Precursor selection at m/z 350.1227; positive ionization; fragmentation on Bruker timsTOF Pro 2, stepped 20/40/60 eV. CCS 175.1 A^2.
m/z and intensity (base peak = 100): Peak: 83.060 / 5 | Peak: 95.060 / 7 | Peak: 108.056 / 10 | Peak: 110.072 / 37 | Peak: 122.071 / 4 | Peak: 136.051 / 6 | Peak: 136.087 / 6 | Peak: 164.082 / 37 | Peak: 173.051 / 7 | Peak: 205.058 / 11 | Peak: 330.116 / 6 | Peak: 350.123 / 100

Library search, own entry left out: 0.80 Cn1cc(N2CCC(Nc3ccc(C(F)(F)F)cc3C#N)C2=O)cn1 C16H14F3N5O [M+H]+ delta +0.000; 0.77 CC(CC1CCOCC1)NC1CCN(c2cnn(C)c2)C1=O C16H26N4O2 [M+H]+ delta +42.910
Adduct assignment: [M+H]+
Which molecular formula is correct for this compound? C16H14F3N5O
Which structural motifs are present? lactam; aniline nitrogen; nitrile; benzene ring; pyrazole; trifluoromethyl
Putative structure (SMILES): Cn1cc(N2CCC(Nc3ccc(C(F)(F)F)c(C#N)c3)C2=O)cn1
Q: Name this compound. 5-{[1-(1-methyl-1H-pyrazol-4-yl)-2-oxopyrrolidin-3-yl]amino}-2-(trifluoromethyl)benzonitrile
